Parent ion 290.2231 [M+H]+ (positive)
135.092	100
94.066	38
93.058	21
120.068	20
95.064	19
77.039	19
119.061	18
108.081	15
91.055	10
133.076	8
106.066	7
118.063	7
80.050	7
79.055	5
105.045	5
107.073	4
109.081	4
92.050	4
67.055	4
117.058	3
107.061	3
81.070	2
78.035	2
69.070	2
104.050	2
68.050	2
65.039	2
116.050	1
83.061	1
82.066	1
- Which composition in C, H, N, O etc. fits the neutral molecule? C17H27N3O
- Give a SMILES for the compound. Cn1ncc2c1CCCC2NC(=O)C1CCCC(C)(C)C1
- Name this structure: 3,3-dimethyl-N-(1-methyl-4,5,6,7-tetrahydro-1H-indazol-4-yl)cyclohexane-1-carboxamide
- MS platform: Bruker timsTOF Pro 2
- Collision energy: 60 eV
- CCS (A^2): 181.8
